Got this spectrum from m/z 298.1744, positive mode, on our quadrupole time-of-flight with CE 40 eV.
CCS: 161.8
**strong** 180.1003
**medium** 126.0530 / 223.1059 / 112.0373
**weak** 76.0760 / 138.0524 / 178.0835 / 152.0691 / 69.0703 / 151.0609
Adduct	[M+H]+
Neutral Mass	297.1664
Precursor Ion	C12H23F3N3O2+
Fragments	223.1059 C9H14F3N2O+; 180.1003 C8H13F3N+; 126.0530 C4H7F3N+
Formula	C12H22F3N3O2
Rdbe	2
Groups	alcohol, tertiary amine, urea, piperidine, trifluoromethyl
Name	3-[(2S)-1-hydroxypropan-2-yl]-1-{[1-(2,2,2-trifluoroethyl)piperidin-4-yl]methyl}urea
Smiles	CC(CO)NC(=O)NCC1CCN(CC(F)(F)F)CC1
